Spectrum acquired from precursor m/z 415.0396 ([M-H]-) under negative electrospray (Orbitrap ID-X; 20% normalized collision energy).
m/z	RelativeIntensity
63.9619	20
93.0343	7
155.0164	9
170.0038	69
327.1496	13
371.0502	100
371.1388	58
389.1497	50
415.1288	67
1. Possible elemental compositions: C11H8F3N10O3P (-0.4 ppm), C15H10ClFN10S (-3.5 ppm), C21H17ClO5S (-4.0 ppm), C16H14ClF5O5 (+4.5 ppm), C11H22Cl2O12 (-4.7 ppm); 153 CHNOPSFCl formulas within 5 ppm
2. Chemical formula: C21H17ClO5S
3. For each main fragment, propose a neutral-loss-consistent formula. 371.0502 C20H16ClO3S-; 170.0038 C7H6O3S-; 63.9619 O2S-
